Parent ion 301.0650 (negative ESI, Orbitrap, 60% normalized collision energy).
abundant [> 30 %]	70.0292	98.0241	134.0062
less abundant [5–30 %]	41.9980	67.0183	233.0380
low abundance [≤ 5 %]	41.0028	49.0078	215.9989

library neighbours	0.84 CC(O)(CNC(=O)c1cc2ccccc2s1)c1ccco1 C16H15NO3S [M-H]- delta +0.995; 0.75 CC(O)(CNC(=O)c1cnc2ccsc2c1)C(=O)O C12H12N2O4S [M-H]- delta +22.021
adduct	[M-H]-
formula	C15H14N2O3S
smiles	CC(O)(CNC(=O)c1ccc2ncsc2c1)c1ccco1
